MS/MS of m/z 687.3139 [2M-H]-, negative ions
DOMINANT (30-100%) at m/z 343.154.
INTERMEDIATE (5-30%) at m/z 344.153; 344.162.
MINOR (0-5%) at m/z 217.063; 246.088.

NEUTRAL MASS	344.1597
FORMULA	C16H20N6O3
SMILES	CCn1cnnc1CNC(=O)NC(C)c1ccc2c(c1)NC(=O)CO2
INSTRUMENT	Bruker timsTOF Pro 2
COLLISION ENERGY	40 eV
CCS	246.8
